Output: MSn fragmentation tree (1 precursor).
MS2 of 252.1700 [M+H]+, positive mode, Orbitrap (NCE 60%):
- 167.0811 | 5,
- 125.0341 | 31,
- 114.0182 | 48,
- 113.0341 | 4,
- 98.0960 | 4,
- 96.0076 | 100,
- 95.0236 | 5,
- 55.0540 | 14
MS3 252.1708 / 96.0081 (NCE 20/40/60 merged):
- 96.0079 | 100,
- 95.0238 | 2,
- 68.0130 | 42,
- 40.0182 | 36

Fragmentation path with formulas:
C13H22N3O2+, minus C9H20N2 gives C4H2NO2+
Formula	C13H21N3O2
Smiles	CC(CNC(=O)c1cocn1)CN1CCCCC1
